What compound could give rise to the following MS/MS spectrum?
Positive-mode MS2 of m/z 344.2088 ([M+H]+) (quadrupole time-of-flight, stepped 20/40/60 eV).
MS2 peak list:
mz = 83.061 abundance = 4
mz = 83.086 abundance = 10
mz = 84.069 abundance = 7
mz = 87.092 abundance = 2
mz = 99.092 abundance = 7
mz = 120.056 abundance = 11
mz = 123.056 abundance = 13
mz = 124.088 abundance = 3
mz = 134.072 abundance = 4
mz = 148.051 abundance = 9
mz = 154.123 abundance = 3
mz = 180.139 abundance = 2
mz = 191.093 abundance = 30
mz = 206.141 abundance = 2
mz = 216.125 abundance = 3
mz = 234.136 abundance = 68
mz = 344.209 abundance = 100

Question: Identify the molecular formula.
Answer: C18H25N5O2
Question: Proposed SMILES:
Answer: N1(C(=O)CC2CCCC2)CCN(Cc2cc(=O)n3nccc3[nH]2)CC1
